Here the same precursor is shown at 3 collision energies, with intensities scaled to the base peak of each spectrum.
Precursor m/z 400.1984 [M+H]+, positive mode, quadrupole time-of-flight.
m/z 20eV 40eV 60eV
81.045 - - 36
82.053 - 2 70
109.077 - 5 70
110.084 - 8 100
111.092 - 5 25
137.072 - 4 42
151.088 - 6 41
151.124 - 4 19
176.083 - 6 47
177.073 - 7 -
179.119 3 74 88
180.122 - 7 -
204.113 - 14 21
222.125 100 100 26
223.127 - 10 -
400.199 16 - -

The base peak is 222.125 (C11H16N3O2+) when the collision energy is low and 110.084 (C6H10N2+) when it is high.
Question: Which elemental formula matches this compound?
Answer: C20H25N5O4
Question: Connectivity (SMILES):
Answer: n1ccn(CC)c1C1OCCCC1Nc1nc(-c2ccc(OC)c(OC)c2)no1
